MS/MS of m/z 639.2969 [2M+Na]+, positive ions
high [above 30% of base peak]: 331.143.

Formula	C16H21FN2O3
Precursor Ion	C32H42F2N4NaO6+
Fragments	331.143 C16H21FN2NaO3+
Instrument	Bruker timsTOF Pro 2
Collision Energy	20 eV
Ccs	242.5
